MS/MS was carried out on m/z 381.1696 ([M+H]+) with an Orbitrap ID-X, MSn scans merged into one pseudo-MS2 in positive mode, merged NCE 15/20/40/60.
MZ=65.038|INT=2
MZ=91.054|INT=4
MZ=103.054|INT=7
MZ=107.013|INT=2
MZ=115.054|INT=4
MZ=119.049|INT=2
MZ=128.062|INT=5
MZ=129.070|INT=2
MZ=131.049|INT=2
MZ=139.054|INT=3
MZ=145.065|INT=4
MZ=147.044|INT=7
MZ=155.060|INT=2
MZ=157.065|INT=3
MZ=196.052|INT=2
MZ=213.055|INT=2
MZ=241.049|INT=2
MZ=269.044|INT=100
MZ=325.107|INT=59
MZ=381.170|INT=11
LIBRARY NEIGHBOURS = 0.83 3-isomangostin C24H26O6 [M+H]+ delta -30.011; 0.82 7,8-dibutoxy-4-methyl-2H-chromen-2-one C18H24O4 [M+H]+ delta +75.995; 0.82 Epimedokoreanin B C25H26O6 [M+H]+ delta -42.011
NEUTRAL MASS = 380.1624
FORMULA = C23H24O5
NEUTRAL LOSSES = C4H8 (butene) to 325.107
CLASS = Organoheterocyclic compounds / Benzopyrans
NP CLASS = Shikimates and Phenylpropanoids / Xanthones
GROUPS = phenol, benzene ring, prenyl
SMILES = CC(C)=CCc1c(O)c(CC=C(C)C)c2oc3c(O)cccc3c(=O)c2c1O
NAME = 8-Desoxygartanin
MAIN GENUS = Garcinia
